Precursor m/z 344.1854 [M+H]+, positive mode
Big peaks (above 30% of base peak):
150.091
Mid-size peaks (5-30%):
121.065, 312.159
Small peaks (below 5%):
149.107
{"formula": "C20H25NO4", "diagnostic_ions": "121.065 = methoxybenzyl", "smiles": "COc1ccc(CCC(=O)NCC(OC)c2cccc(OC)c2)cc1", "instrument": "Orbitrap ID-X", "collision_energy": "20% (normalized)"}
